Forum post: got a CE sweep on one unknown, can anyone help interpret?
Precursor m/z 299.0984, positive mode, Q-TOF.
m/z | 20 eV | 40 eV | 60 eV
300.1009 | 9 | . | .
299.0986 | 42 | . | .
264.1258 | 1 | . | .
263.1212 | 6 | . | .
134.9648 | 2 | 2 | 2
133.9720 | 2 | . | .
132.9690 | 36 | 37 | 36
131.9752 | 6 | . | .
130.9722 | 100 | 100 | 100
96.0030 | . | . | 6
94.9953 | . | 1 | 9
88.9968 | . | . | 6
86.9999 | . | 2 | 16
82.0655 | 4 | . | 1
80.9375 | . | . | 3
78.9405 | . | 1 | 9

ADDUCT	[M+H]+
FORMULA	C14H19ClN2OS
SMILES	O=C(NC1CCN(Cc2ccc(Cl)s2)CC1)C1CC1
